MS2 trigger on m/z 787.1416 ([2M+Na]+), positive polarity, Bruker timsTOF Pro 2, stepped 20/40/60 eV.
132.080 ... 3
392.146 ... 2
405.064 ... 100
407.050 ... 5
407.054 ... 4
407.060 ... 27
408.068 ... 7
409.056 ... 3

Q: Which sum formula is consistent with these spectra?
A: C17H19ClN2O4S
Q: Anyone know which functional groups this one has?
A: amide, methoxy, sulfonamide, benzene ring, aryl chloride
Q: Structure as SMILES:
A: COc1cccc(CNC(=O)c2cc(S(=O)(=O)N(C)C)ccc2Cl)c1
